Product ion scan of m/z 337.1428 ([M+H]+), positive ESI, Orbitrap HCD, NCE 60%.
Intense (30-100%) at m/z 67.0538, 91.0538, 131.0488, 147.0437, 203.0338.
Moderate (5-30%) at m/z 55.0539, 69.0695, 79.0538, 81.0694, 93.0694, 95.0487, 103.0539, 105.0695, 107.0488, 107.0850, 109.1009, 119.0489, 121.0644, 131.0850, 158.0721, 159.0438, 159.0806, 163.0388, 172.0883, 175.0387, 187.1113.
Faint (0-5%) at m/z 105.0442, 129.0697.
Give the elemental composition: C21H20O4. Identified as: Anhydronotoptol. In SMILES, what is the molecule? C=C(C)C=CCC(C)=CCOc1c2ccoc2cc2oc(=O)ccc12.
